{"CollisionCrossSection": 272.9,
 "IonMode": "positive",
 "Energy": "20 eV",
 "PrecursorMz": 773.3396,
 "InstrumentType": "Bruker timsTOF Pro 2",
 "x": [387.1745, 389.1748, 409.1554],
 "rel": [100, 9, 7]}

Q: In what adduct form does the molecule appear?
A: [2M+H]+
Q: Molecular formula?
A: C21H26N2O3S
Q: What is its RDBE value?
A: 10
